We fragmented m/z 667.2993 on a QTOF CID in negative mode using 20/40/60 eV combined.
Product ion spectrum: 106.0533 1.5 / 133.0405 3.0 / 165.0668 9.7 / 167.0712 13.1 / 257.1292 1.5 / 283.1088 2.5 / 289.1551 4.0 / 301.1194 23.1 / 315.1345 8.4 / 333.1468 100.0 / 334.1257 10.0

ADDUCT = [2M-H]-
FORMULA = C17H22N2O5
SMILES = COC(=O)Nc1ccc(NC(=O)CC2(C(=O)O)CCCCC2)cc1
NAME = 1-[({4-[(methoxycarbonyl)amino]phenyl}carbamoyl)methyl]cyclohexane-1-carboxylic acid
